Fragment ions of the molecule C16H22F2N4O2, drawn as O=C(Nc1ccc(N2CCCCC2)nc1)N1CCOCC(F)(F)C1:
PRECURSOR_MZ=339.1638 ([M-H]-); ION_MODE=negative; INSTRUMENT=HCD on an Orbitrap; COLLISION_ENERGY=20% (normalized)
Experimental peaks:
66.0343 ... 31.4
78.0343 ... 2.8
86.0406 ... 11.0
96.0449 ... 2.2
116.0512 ... 8.4
176.1187 ... 2.8
319.1575 ... 100.0
